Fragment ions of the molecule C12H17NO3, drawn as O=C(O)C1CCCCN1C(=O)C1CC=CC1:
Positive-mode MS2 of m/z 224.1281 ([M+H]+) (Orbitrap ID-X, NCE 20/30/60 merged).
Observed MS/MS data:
strong [above 30% of base peak]: 67.054 [C5H7+] 84.080 [C5H10N+] 130.086 [C6H12NO2+]
medium [5-30%]: 224.128 [C12H18NO3+]
weak [below 5%]: 56.049 [C3H6N+] 65.038 [C5H5+] 95.049 [C6H7O+] 178.123 [C11H16NO+]
